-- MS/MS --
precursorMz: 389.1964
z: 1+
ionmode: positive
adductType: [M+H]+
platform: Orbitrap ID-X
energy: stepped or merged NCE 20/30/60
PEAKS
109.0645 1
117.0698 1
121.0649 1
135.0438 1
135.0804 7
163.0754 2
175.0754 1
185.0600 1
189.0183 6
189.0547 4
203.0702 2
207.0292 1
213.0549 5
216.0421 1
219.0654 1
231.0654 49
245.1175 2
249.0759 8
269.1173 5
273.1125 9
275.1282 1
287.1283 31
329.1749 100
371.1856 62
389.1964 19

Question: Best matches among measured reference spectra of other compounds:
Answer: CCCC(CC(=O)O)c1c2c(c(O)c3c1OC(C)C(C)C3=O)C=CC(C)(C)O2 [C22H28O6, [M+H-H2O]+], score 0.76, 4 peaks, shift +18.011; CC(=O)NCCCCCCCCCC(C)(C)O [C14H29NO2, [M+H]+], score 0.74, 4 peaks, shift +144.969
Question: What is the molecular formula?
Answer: C22H28O6
Question: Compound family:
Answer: Organoheterocyclic compounds > Benzopyrans > 1-benzopyrans
Question: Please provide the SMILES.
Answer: C1=CC(C)(C)Oc2c1c1c(c(O)c2C(CCC)CC(=O)O)C(=O)C(C)C(C)O1
Question: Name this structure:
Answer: Calolongic acid
